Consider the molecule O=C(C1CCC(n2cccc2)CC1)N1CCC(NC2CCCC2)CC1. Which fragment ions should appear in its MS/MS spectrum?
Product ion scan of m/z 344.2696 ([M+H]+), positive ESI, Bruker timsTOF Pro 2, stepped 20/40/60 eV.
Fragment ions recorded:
strong (>30%): 176.1073 344.2705
medium (5-30%): 81.0706 84.0815 120.0813 148.1125 169.1704 277.2277
weak (<5%): 68.0504 79.0550 80.0502 261.1967
